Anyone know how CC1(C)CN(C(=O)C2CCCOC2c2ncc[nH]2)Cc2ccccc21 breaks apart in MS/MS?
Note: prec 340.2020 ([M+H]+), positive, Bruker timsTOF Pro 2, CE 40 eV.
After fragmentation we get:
179.0819 100 C9H11N2O2+
145.1016 45 C11H13+
162.1281 27 C11H16N+
133.0764 15 C8H9N2+
161.0713 14 C9H9N2O+
111.0447 11 C6H7O2+
117.0704 9 C9H9+
151.0508 9 C7H7N2O2+
135.0921 6 C8H11N2+
91.0549 5 C7H7+
107.0607 5 C6H7N2+
151.0870 4 C8H11N2O+
240.1499 4 C15H18N3+
160.1126 3 C11H14N+
135.0558 3 C7H7N2O+
188.1076 3 C12H14NO+
149.0712 3 C8H9N2O+
105.0703 2 C8H9+
95.0244 2 C4H3N2O+
133.0400 2 C7H5N2O+
Ion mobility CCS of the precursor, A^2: 182.2
